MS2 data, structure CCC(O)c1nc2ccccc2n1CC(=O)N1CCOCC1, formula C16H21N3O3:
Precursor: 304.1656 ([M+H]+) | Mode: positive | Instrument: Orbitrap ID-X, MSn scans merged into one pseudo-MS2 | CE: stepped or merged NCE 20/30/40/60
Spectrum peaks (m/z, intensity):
above 30% of base peak: 100.076 [C5H10NO+]	286.155 [C16H20N3O2+]	304.166 [C16H22N3O3+]
5-30%: 56.049 [C3H6N+]	58.065 [C3H8N+]	70.065 [C4H8N+]	86.060 [C4H8NO+]	128.070 [C6H10NO2+]	157.076 [C10H9N2+]	171.092 [C11H11N2+]	199.087 [C12H11N2O+]	246.124 [C13H16N3O2+]
below 5%: 72.081 [C4H10N+]	156.068 [C10H8N2+]
